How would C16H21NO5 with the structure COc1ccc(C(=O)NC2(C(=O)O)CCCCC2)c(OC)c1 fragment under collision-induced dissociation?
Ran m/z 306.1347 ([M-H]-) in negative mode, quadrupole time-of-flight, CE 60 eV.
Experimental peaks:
mass	149.022	92.027	121.029	172.039	146.026	148.039	125.060	159.036	160.039	93.035	173.049
Abundance	100.0	98.1	65.5	61.2	54.4	19.0	13.2	12.5	12.1	10.2	8.7
Collision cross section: 177.8
